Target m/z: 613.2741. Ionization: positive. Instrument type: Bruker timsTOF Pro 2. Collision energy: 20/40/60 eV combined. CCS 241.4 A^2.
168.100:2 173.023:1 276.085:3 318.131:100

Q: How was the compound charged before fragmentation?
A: [2M+Na]+
Q: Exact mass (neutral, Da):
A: 295.1420
Q: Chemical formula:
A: C15H21NO5
Q: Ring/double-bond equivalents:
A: 6
Q: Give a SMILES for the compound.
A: COc1ccc(O)c(C(=O)NCC(C)C(=O)OC(C)C)c1
